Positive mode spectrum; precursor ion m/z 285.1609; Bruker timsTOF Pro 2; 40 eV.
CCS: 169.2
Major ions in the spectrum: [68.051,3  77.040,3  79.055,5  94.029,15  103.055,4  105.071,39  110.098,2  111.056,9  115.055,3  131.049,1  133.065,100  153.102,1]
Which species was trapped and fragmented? [M+H]+
Major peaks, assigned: 133.065 C9H9O+; 111.056 C5H7N2O+; 105.071 C8H9+; 94.029 C5H4NO+; 79.055 C6H7+
Composition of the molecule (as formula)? C17H20N2O2
Annotated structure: CC(C)n1cccc1C(=O)NC1CCc2c(O)cccc21
